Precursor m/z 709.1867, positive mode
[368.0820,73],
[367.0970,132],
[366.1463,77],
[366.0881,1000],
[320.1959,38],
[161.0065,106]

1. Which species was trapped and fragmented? [2M+Na]+
2. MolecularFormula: C17H17N3O3S
3. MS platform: Bruker timsTOF Pro 2
4. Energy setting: 60 eV
5. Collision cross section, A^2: 256.0
